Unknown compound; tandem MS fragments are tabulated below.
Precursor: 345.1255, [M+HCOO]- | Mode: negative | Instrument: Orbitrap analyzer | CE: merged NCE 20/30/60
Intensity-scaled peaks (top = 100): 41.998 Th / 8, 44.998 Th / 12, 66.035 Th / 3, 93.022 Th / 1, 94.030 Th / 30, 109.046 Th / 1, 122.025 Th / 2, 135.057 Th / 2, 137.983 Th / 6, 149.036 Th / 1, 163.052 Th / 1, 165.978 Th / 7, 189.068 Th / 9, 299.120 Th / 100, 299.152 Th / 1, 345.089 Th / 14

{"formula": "C17H17FN2O2", "smiles": "c1c[nH]c(=O)cc1C(=O)N1CCC(Cc2ccc(F)cc2)C1"}
